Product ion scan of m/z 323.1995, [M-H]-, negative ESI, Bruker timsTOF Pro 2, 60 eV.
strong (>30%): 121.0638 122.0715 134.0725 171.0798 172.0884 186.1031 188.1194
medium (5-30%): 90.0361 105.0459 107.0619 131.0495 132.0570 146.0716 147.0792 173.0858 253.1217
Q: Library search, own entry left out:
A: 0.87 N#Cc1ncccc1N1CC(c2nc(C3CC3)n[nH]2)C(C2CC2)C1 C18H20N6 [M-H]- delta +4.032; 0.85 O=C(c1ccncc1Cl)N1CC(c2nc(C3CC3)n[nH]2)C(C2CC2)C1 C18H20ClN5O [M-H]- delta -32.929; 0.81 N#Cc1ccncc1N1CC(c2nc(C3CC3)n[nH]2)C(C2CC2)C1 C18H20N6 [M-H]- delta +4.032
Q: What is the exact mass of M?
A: 324.2062
Q: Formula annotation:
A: C18H24N6
Q: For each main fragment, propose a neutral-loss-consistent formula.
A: 188.1194 C11H14N3-; 186.1031 C11H12N3-; 172.0884 C10H10N3-; 171.0798 C10H9N3-; 147.0792 C8H9N3-; 134.0725 C7H8N3-; 122.0715 C6H8N3-; 121.0638 C6H7N3-
Q: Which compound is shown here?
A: 2-[(3R,4R)-3-cyclopropyl-4-(3-cyclopropyl-1H-1,2,4-triazol-5-yl)pyrrolidin-1-yl]-4,5-dimethylpyrimidine
Q: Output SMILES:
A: c1(C2CC2)n[nH]c(C2CN(c3ncc(C)c(C)n3)CC2C2CC2)n1
